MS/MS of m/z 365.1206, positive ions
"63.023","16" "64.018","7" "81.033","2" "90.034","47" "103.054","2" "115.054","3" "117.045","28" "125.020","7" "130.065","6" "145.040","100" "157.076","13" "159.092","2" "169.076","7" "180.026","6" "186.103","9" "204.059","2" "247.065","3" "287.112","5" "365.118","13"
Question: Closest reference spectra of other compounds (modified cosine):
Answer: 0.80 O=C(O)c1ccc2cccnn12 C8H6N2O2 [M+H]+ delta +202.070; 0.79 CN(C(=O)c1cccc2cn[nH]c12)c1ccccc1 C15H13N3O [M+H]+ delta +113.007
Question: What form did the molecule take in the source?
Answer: [M+H]+
Question: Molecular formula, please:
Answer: C20H14F2N4O
Question: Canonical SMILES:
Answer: [nH]1c(C(=O)N2Cc3cnn(-c4ccccc4)c3C2)cc2c(F)ccc(F)c12
Question: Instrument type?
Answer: Orbitrap ID-X, MSn scans merged into one pseudo-MS2
Question: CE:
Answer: merged NCE 20/40/45/60
